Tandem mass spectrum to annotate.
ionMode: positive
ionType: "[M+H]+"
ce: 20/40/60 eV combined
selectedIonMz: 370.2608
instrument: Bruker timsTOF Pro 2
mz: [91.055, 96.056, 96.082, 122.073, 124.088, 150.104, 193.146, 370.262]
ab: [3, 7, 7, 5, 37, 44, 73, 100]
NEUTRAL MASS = 369.2529
PRECURSOR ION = C21H32N5O+
DIAGNOSTIC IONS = 91.055 = benzyl/tropylium
FORMULA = C21H31N5O
RDBE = 9
SMILES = C1CCN(CC(=O)N(Cc2ccccc2)C(C)C)CC1c1nncn1CC
